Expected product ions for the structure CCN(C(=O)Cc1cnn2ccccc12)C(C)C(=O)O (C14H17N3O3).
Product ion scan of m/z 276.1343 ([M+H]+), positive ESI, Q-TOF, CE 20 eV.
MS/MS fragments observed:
276.1348  0.67
177.0668  0.28
159.0568  0.09
133.0761  0.03
131.0614  1.00
118.0872  0.23
116.0713  0.02
72.0815  0.07
CCS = 163.6
